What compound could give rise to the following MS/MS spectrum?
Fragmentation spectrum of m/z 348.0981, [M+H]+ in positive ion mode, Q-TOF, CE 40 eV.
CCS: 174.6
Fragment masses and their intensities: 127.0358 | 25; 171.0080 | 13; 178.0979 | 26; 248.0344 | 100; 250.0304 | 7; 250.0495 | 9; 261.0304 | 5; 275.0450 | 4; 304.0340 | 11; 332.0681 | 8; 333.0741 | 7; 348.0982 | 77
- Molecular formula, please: C17H15F2N3OS
- Structure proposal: c1(=O)[nH]nc(CC)c(CC)c1-c1nc(-c2cc(F)ccc2F)cs1
